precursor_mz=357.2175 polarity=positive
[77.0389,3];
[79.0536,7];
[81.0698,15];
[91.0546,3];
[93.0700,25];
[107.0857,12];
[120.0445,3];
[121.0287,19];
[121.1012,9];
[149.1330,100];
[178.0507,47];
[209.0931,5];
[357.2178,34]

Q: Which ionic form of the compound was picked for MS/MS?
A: [M+H]+
Q: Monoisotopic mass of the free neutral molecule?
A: 356.2100
Q: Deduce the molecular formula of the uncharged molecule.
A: C21H28N2O3
Q: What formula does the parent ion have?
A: C21H29N2O3+
Q: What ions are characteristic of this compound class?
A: 77.0389 = phenyl
Q: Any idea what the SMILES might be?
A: CN(CC12CC3CC(CC(C3)C1)C2)C(=O)c1ccc(OCC(N)=O)cc1
Q: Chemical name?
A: N-[(adamantan-1-yl)methyl]-4-(carbamoylmethoxy)-N-methylbenzamide
Q: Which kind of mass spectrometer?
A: Bruker timsTOF Pro 2
Q: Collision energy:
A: 40 eV
Q: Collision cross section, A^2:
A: 195.2
